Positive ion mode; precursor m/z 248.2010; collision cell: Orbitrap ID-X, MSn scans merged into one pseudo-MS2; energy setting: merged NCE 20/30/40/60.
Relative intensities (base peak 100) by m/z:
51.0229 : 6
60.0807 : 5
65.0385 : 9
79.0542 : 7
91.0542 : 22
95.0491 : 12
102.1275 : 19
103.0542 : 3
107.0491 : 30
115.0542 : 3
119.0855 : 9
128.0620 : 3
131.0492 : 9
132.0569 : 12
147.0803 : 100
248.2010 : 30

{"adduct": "[M+H]+", "neutral_mass": "247.1936", "diagnostic_ions": "91.0542 = benzyl/tropylium", "formula": "C16H25NO", "rdbe": "5", "class": "Benzenoids / Tetralins", "groups": "phenol, tertiary amine, benzene ring", "smiles": "CCCN(CCC)C1CCc2cccc(O)c2C1", "name": "8-OH-Dpat"}
